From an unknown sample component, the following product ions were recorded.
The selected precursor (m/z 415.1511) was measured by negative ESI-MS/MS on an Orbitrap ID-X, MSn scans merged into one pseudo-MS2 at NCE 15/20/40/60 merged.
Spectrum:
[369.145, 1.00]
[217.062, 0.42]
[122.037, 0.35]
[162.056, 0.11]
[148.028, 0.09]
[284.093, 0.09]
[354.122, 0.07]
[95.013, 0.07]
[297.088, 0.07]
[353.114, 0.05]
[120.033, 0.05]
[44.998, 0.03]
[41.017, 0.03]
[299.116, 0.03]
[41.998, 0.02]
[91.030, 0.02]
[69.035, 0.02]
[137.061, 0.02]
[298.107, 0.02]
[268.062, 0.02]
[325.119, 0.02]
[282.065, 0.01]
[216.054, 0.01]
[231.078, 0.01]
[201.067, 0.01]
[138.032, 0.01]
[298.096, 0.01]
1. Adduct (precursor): [M+HCOO]-
2. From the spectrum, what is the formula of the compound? C20H22N2O5
3. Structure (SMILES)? COc1cc(OC)cc(C(=O)Nc2ccc(N3CCCC3=O)c(OC)c2)c1
